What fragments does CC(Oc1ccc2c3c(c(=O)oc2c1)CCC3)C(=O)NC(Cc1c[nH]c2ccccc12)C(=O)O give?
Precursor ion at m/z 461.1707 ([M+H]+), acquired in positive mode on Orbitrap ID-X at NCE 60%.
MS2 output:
130.0645 = 100 C9H8N+ | 132.0802 = 18 C9H10N+ | 146.0594 = 39 | 158.0832 = 41 C10H10N2+ | 159.0910 = 25 C10H11N2+ | 168.0802 = 17 | 170.0595 = 38 C11H8NO+ | 173.0956 = 21 C12H13O+ | 188.0699 = 17 C11H10NO2+ | 201.0902 = 36 C13H13O2+ | 203.0696 = 24 C12H11O3+ | 229.0852 = 32 C14H13O3+
